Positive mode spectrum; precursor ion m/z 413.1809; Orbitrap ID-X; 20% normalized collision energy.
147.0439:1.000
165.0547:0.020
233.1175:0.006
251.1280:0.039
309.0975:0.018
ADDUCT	[M+H]+
FORMULA	C20H28O9
FRAGMENTS	251.1280 C14H19O4+, 147.0439 C9H7O2+
DIAGNOSTIC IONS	147.0439 = coumaroyl acylium
NP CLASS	Shikimates and Phenylpropanoids > Phenylpropanoids (C6-C3)
SMILES	CC(CC(C)OC1OC(CO)C(O)C(O)C1O)OC(=O)C=Cc1ccc(O)cc1
